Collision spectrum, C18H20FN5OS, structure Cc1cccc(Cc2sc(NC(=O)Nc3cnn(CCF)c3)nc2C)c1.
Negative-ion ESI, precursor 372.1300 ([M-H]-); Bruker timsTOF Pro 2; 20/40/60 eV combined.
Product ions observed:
strong (>30%): 112.0095 [C4H4N2S-] 217.0799 [C12H13N2S-]
medium (5-30%): 190.0685 [C11H12NS-] 372.1292 [C18H19FN5OS-]
weak (<5%): 69.9868
